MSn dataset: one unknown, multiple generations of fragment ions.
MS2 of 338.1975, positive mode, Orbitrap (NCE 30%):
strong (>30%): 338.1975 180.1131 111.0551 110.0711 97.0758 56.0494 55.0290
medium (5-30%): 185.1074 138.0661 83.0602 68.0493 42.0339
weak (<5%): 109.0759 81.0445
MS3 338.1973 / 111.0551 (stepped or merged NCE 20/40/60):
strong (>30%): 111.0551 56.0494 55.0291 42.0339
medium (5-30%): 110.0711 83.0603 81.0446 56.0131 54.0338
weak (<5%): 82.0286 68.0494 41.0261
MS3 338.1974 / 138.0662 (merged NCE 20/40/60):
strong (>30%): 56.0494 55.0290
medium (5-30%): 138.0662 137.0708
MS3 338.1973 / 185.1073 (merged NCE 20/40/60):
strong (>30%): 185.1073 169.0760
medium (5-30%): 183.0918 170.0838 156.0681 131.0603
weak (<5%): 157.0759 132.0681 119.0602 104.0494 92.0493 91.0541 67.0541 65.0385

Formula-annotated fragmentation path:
C19H24N5O+, minus C14H17N3 gives C5H7N2O+
C19H24N5O+, minus C13H16N2 gives C6H8N3O+
C19H24N5O+, minus C7H11N3O gives C12H13N2+
adduct	[M+H]+
formula	C19H23N5O
smiles	CC(C)c1noc(CN2CC(n3c(C4CC4)nc4ccccc43)C2)n1
